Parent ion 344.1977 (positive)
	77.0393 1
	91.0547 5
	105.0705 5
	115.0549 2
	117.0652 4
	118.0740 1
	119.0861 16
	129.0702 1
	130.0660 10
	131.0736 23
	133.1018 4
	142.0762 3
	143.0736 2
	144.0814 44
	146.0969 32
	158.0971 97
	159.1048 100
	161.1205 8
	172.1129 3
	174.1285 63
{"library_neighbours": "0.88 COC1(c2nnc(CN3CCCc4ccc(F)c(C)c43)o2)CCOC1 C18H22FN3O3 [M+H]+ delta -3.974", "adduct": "[M+H]+", "candidate_formulas": "C19H25N3O3 (+2.4 ppm), C16H29ClF3NO (+4.2 ppm), C14H31FNO5P (-5.7 ppm), C16H29N3O3S (-7.4 ppm), C14H23F2N7O (-8.1 ppm); 39 CHNOPSFCl formulas within 10 ppm", "formula": "C19H25N3O3", "fragments": "174.1285 C12H16N+, 159.1048 C11H13N+, 158.0971 C11H12N+", "smiles": "COC1(c2nnc(CN3CCCc4ccc(C)c(C)c43)o2)CCOC1", "name": "1-{[5-(3-methoxyoxolan-3-yl)-1,3,4-oxadiazol-2-yl]methyl}-7,8-dimethyl-1,2,3,4-tetrahydroquinoline", "instrument": "Bruker timsTOF Pro 2", "collision_energy": "60 eV", "ccs": "187.4"}
